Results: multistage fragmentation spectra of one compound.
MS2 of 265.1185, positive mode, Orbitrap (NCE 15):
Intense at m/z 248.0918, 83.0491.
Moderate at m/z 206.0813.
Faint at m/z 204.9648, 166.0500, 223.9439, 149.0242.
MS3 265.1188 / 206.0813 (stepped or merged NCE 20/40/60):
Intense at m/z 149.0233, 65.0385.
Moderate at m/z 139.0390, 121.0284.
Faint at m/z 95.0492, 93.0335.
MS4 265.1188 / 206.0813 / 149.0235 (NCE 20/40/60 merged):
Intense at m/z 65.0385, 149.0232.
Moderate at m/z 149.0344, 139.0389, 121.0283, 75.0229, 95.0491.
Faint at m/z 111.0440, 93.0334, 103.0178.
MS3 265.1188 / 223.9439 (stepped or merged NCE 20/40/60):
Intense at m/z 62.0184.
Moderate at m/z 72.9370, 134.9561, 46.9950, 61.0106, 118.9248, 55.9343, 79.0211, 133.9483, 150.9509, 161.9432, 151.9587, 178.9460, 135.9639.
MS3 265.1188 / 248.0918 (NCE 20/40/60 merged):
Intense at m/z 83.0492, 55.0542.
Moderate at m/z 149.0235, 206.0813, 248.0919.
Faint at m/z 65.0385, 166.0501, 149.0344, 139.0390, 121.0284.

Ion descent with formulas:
C13H17N2O4+, minus C2H5NO gives C11H12NO3+, minus C3H7N gives C8H5O3+
C13H17N2O4+, minus H3N gives C13H14NO4+
1. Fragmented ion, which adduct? [M+H]+
2. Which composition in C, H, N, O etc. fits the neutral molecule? C13H16N2O4
3. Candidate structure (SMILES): N(C(=O)c1ccc(C(=O)O)cc1)C(C)(C)CC(N)=O
4. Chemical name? 4-[(1-carbamoyl-2-methylpropan-2-yl)carbamoyl]benzoic acid
